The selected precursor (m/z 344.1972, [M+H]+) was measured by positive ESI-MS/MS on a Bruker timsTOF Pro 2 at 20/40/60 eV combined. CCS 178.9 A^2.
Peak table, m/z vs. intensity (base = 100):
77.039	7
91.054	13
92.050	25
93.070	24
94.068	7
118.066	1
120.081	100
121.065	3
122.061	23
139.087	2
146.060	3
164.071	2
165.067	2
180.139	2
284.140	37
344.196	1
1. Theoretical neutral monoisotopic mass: 343.1896
2. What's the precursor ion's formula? C19H26N3O3+
3. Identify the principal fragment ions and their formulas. 284.140 C16H18N3O2+, 122.061 C7H8NO+, 121.065 C8H9O+, 120.081 C8H10N+, 93.070 C7H9+, 92.050 C6H6N+, 91.054 C7H7+, 77.039 C6H5+
4. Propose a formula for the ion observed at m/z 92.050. C6H6N+
5. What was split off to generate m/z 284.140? C3H8O
6. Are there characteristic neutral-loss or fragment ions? 91.054 = benzyl/tropylium, 77.039 = phenyl
7. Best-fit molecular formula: C19H25N3O3
8. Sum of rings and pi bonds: 9
9. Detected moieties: methoxy, urea, benzene ring, pyridine
10. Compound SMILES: COc1ncccc1CNC(=O)NCc1ccccc1COC(C)C
11. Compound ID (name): 3-[(2-methoxypyridin-3-yl)methyl]-1-({2-[(propan-2-yloxy)methyl]phenyl}methyl)urea
